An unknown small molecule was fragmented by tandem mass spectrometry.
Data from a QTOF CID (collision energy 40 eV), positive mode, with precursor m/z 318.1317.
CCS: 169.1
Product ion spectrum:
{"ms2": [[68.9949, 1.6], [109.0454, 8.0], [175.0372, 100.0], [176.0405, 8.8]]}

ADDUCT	[M+H]+
FORMULA	C15H18F3NO3
SMILES	FC(F)(F)Oc1ccc(CN2CCOCC23CCOC3)cc1
